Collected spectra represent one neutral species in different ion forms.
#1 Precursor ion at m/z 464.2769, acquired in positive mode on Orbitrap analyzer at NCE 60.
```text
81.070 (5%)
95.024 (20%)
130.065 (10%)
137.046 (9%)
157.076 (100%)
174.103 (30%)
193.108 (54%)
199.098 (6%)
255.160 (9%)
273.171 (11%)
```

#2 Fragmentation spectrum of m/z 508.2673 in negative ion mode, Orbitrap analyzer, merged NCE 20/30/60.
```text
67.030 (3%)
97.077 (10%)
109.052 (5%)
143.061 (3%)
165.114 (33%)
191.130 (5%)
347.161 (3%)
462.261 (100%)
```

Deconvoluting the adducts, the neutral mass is 463.2696 from 464.2769 as [M+H]+, 463.2691 from 508.2673 as [M+HCOO]-.
Q: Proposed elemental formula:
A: C25H33N7O2
Q: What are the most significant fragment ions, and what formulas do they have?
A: from the [M+H]+ precursor, 273.171 C15H21N4O+, 255.160 C15H19N4+, 193.108 C9H13N4O+, 174.103 C10H12N3+, 157.076 C10H9N2+
Q: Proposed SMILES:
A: CCCCNc1ncc(C(=O)NCc2ccc(-n3ccnc3)cc2)c(NC2CCC(O)CC2)n1
